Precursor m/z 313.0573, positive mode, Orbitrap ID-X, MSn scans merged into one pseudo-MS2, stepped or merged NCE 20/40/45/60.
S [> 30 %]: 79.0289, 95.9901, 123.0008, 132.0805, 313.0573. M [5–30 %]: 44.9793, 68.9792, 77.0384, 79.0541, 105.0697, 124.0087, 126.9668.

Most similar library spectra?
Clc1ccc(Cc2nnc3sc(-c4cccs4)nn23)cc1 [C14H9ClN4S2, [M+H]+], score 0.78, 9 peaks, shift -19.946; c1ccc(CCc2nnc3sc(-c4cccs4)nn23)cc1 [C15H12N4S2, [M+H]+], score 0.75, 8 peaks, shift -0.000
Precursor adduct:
[M+H]+
If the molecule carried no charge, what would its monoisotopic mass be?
312.0503
Candidate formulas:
C20H6F2N2 (+0.4 ppm), C15H12N4S2 (-1.0 ppm), C10H13FO10 (+2.4 ppm), C14H16O4S2 (+3.3 ppm); 38 CHNOPSFCl formulas within 5 ppm
State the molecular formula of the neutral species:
C15H12N4S2
Connectivity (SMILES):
Cc1cc(C)cc(-c2nnc3sc(-c4cccs4)nn23)c1
